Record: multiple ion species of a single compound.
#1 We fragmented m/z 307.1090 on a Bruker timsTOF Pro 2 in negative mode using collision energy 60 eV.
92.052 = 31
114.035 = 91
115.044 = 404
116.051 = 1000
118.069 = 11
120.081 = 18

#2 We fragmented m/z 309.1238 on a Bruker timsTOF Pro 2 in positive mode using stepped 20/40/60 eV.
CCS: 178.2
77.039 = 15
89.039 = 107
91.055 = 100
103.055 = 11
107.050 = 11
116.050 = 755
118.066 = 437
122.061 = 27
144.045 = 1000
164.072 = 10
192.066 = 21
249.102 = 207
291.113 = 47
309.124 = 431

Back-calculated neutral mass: 308.1163 from 307.1090 as [M-H]-, 308.1165 from 309.1238 as [M+H]+.
Anyone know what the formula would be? C18H16N2O3
Top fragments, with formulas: from the [M-H]- precursor, 116.051 C8H6N-, 115.044 C8H5N-, 114.035 C8H4N-, 92.052 C6H6N-
Chemical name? 3-[4-(1H-indole-6-amido)phenyl]propanoic acid
Propose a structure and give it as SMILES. OC(=O)CCc1ccc(NC(=O)c2ccc3cc[nH]c3c2)cc1
